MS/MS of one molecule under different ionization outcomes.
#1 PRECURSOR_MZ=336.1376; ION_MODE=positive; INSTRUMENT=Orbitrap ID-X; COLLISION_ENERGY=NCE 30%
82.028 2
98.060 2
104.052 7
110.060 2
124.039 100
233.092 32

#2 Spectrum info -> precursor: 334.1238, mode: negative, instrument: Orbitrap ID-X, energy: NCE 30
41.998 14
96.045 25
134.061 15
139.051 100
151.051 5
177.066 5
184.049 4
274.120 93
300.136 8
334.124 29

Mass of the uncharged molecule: 335.1303 from 336.1376 as [M+H]+; 335.1311 from 334.1238 as [M-H]-.
Formula: C16H21N3O3S
Fragments: from the [M+H]+ precursor, 233.092 C12H13N2O3+, 124.039 C6H6NO2+, 104.052 C4H10NS+
Smiles: Cc1noc(C)c1C(=O)NCC(c1ccoc1)N1CCSCC1
